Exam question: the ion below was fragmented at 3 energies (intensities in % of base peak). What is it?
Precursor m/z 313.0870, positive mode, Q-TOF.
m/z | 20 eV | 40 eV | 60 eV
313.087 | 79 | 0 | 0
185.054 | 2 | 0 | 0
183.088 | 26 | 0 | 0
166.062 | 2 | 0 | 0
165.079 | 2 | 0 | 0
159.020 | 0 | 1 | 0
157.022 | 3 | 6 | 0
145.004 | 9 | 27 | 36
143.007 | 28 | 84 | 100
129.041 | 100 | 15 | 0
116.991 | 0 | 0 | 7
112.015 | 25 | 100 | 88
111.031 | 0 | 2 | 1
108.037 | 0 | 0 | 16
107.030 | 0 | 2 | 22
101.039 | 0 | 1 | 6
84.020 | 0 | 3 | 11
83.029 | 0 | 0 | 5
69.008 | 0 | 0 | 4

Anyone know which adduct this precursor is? [M+H]+
Major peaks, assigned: 183.088 C7H11N4O2+; 129.041 C3H5N4O2+; 112.015 C3H2N3O2+; 84.020 C2H2N3O+
Based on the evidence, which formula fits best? C13H14ClFN4O2
Title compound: N-[2-(2-chloro-6-fluorophenyl)-2-methylpropyl]-5-oxo-2,5-dihydro-1H-1,2,4-triazole-3-carboxamide
Annotated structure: CC(C)(CNC(=O)c1nc(=O)[nH][nH]1)c1c(F)cccc1Cl
